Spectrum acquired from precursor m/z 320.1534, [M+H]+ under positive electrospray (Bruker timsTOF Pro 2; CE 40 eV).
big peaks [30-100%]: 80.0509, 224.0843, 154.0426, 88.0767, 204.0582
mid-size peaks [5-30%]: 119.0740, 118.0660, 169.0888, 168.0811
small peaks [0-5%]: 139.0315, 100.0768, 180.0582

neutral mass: 319.1451
candidate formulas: C9H20F3N5O4 (-1.9 ppm), C17H22ClN3O (+3.1 ppm), C7H20ClF2N9O (+4.3 ppm); 33 CHNOPSFCl formulas within 10 ppm
formula: C17H22ClN3O
precursor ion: C17H23ClN3O+
smiles: Clc1cccc(C(CNCc2cc[nH]c2)N2CCOCC2)c1
